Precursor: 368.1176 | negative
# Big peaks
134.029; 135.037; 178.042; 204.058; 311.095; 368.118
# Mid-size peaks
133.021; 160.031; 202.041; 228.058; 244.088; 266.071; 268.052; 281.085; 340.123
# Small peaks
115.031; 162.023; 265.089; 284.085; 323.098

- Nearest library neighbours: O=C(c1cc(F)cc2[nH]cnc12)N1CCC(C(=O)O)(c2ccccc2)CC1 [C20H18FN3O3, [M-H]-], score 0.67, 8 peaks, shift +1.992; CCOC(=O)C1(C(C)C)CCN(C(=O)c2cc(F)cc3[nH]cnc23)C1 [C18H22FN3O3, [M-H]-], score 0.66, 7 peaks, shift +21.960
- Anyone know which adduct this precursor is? [M-H]-
- Formulas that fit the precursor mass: C18H16FN5O3 (+3.1 ppm), C13H17ClFN9O (+5.5 ppm), C21H23NOS2 (+7.5 ppm); 93 CHNOPSFCl formulas within 10 ppm
- Provide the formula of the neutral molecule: C18H16FN5O3
- Interpreted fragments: 340.123 C17H15FN5O2-, 311.095 C16H12FN4O2-, 281.085 C15H10FN4O-, 228.058 C12H7FN3O-, 204.058 C10H7FN3O-, 178.042 C8H5FN3O-, 135.037 C7H4FN2-, 134.029 C7H3FN2-
- How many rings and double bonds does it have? 13
- What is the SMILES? CNC(=O)c1ncoc1C1C2CC1N(C(=O)c1cc(F)cc3[nH]cnc13)C2
- Which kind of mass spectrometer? Bruker timsTOF Pro 2
- Energy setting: 20/40/60 eV combined
- Collision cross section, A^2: 177.5
